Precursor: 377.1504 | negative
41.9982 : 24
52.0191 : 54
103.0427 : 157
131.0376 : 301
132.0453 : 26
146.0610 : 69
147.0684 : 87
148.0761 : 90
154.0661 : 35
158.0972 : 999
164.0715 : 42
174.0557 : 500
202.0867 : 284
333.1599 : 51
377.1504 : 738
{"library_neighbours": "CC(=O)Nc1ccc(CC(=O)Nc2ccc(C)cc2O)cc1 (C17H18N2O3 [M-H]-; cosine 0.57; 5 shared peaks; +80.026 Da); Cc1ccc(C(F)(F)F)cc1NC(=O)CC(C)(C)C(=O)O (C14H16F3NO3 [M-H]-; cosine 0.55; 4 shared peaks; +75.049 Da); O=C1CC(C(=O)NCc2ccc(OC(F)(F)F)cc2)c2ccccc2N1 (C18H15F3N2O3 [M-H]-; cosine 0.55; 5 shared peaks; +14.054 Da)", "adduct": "[M-H]-", "candidate_formulas": "C22H22N2O4 (-0.7 ppm), C16H27ClF4O3 (-2.1 ppm), C15H22N8O2S (-2.6 ppm); 46 CHNOPSFCl formulas within 5 ppm", "formula": "C22H22N2O4", "fragments": "202.0867 C12H12NO2-, 174.0557 C10H8NO2-, 158.0972 C11H12N-, 148.0761 C9H10NO-, 147.0684 C9H9NO-, 146.0610 C9H8NO-, 131.0376 C8H5NO-, 103.0427 C7H5N-", "smiles": "CC(=O)Nc1ccc(CC(=O)N2CCCC3(C2)OC(=O)c2ccccc23)cc1", "instrument": "Orbitrap ID-X, MSn scans merged into one pseudo-MS2", "collision_energy": "stepped or merged NCE 20/40/45/60"}
